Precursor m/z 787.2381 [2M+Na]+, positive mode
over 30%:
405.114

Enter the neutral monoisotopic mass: 382.1241. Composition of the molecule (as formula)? C20H16F2N4O2. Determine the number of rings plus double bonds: 14. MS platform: Bruker timsTOF Pro 2. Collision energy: 60 eV. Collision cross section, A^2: 279.4.
